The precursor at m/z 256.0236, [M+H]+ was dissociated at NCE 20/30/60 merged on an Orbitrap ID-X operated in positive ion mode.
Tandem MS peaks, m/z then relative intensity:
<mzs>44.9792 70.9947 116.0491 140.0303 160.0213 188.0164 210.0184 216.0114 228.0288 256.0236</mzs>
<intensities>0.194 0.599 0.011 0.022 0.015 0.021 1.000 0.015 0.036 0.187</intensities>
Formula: C11H7F2NO2S
Name: 2-[2-(3,4-difluorophenyl)-1,3-thiazol-4-yl]acetic acid
Smiles: O=C(O)Cc1csc(-c2ccc(F)c(F)c2)n1
